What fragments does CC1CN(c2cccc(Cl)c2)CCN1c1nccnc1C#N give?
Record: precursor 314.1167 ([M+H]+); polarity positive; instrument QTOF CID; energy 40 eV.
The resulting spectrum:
dominant at m/z 147.0670 [C7H7N4+].
intermediate at m/z 93.0454, 120.0566, 168.0580 [C9H11ClN+].
minor at m/z 79.0304, 118.0656 [C8H8N+], 119.0734 [C8H9N+], 154.0430 [C8H9ClN+].
